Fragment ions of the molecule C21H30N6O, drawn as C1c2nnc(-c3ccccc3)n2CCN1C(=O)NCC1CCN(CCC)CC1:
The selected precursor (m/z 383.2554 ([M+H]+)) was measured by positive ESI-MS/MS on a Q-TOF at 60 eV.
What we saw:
{98.097, 37},{104.051, 70},{140.144, 38},{141.103, 23},{158.072, 70},{183.150, 100},{184.088, 27},{201.114, 51}
